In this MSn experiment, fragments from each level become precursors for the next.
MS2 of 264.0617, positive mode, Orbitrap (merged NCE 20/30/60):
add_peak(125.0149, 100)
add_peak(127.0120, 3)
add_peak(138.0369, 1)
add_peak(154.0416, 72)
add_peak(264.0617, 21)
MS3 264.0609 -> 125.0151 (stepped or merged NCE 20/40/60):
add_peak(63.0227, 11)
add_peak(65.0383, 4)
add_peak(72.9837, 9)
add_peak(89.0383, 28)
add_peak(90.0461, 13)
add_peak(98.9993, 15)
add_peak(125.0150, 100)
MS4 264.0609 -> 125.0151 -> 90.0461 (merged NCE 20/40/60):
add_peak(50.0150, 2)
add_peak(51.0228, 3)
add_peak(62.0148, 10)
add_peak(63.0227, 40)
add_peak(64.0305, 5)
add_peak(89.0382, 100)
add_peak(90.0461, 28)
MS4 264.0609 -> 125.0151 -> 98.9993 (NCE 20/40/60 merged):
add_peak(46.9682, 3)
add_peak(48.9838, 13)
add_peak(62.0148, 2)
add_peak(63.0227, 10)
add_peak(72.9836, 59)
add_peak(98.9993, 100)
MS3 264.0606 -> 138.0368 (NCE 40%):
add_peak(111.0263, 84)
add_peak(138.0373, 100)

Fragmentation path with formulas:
C14H15ClNS+ -(C7H9NS)-> C7H6Cl+ -(Cl)-> C7H6+
C14H15ClNS+ -(C7H9NS)-> C7H6Cl+ -(C2H2)-> C5H4Cl+
C14H15ClNS+ -(C7H7Cl)-> C7H8NS+
1. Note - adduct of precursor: [M+H]+
2. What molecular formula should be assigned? C14H14ClNS
3. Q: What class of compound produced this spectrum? Organoheterocyclic compounds / Thienopyridines
4. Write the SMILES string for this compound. c1cccc(CN2CCc3sccc3C2)c1Cl
5. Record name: ticlopidine
